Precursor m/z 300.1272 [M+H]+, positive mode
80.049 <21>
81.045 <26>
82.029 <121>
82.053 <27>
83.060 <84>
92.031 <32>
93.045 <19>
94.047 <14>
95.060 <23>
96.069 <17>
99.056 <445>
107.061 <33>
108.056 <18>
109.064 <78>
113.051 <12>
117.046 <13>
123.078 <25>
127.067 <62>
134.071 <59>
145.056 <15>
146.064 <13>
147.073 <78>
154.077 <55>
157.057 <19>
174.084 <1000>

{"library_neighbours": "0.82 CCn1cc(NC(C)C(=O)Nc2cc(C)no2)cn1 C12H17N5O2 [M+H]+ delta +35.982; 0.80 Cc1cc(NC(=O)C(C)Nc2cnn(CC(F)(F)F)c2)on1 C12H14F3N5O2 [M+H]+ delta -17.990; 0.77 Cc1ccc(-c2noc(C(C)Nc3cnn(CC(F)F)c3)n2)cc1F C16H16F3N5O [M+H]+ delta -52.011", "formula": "C12H15F2N5O2", "groups": "amide; pyrazole", "name": "2-{[1-(2,2-difluoroethyl)-1H-pyrazol-4-yl]amino}-N-(3-methyl-1,2-oxazol-5-yl)propanamide", "smiles": "Cc1cc(NC(=O)C(C)Nc2cnn(CC(F)F)c2)on1", "instrument": "Bruker timsTOF Pro 2", "collision_energy": "40 eV", "ccs": "167.0"}
